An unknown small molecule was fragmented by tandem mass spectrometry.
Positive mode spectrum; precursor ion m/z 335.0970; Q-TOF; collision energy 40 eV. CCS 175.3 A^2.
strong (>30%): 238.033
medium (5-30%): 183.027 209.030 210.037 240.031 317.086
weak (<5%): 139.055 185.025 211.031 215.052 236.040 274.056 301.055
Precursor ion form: [M+H]+. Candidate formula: C18H14N4OS. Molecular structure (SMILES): Cn1ccc(NC(=O)c2ccccc2Sc2ccccc2C#N)n1.
